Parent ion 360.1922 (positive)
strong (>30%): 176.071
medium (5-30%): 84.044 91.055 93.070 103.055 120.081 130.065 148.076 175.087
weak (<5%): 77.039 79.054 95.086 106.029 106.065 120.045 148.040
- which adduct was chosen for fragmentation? [M+H]+
- Write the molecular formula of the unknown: C19H25N3O4
- Note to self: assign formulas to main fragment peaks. 176.071 C10H10NO2+, 175.087 C10H11N2O+, 148.076 C9H10NO+, 130.065 C9H8N+, 120.081 C8H10N+, 93.070 C7H9+, 91.055 C7H7+, 84.044 C4H6NO+
- Structure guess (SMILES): O=C1CCC(NC(=O)c2cc3c([nH]c2=O)CCCC3)C(C2CCCO2)N1
- Which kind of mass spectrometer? Bruker timsTOF Pro 2
- Which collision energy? 60 eV
- Collision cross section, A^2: 189.3
